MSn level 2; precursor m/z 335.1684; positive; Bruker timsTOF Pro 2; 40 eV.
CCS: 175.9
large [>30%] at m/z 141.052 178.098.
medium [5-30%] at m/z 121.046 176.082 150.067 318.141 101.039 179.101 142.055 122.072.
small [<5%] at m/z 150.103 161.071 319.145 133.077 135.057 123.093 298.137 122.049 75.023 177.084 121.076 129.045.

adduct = [M+H]+
formula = C17H20F2N4O
smiles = CC(c1c(F)cccc1F)N1CCC(c2nc(C(N)=O)c[nH]2)CC1
